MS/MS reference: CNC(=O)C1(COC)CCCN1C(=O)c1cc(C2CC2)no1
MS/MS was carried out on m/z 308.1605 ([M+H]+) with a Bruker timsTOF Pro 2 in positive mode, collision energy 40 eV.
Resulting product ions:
STRONG (> 30 %): m/z 82.065 [C5H8N+]	98.060 [C5H8NO+]	108.045 [C6H6NO+]	113.084 [C6H11NO+]	114.091 [C6H12NO+]	136.040 [C7H6NO2+]	168.066 [C8H10NO3+]	249.124 [C13H17N2O3+]
MEDIUM (5–30 %): m/z 80.049 [C5H6N+]	100.076 [C5H10NO+]	110.061 [C6H8NO+]	112.076 [C6H10NO+]	123.092 [C7H11N2+]	217.097 [C12H13N2O2+]	235.106 [C12H15N2O3+]
